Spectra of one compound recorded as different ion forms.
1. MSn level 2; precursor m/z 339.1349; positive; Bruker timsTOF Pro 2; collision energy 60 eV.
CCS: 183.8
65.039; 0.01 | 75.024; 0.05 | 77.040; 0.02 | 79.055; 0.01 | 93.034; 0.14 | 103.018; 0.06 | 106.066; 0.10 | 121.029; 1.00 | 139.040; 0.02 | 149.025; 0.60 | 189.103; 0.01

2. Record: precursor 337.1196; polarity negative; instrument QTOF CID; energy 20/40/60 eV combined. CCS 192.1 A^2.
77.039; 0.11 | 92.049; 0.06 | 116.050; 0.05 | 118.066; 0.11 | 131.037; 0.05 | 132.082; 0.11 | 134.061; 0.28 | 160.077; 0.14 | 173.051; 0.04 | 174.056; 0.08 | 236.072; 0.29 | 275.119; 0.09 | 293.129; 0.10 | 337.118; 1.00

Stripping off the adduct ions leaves 338.1276 from 339.1349 as [M+H]+; 338.1269 from 337.1196 as [M-H]-.
Question: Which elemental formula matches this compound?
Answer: C19H18N2O4
Question: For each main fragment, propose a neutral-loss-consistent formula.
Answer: from the [M-H]- precursor, 160.077 C10H10NO-; 134.061 C8H8NO-; 132.082 C9H10N-; 118.066 C8H8N-; 77.039 C6H5-
Question: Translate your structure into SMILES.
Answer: c1ccc(C(=O)O)cc1C(=O)N(C)C1CCN(c2ccccc2)C1=O
